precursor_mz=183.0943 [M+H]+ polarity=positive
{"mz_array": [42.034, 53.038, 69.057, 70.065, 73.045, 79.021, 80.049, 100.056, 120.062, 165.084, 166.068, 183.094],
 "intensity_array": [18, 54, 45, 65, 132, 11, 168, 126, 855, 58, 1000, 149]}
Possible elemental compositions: C7H16FO2P (-0.9 ppm), C6H12F2N2O2 (+1.9 ppm), C8H16ClFO (-1.9 ppm), C9H14N2S (-4.1 ppm), C11H15Cl (+4.4 ppm)
Suggest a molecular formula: C6H12F2N2O2
Which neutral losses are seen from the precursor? H3N (ammonia) to 166.068, H2O (water) to 165.084
Class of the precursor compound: Amino acids, peptides, and analogues
Proposed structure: NCCCC(N)(C(=O)O)C(F)F
What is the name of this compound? Eflornithine
Which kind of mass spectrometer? Orbitrap ID-X
Which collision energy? merged NCE 15/20/60
